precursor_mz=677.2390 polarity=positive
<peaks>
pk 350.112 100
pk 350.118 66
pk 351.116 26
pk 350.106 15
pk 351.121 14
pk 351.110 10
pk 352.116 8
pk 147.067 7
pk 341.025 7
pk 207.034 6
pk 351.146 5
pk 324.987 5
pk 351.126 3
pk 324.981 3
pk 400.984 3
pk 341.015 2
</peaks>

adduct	[2M+Na]+
neutral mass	327.1253
formula	C14H21N3O4S
instrument	Bruker timsTOF Pro 2
collision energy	60 eV
ccs	241.7
